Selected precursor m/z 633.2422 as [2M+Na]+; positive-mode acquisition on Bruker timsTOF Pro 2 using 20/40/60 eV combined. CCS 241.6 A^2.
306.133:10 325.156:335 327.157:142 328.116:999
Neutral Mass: 305.1263
Formula: C16H19NO5
Fragments: 328.116 C16H19NNaO5+
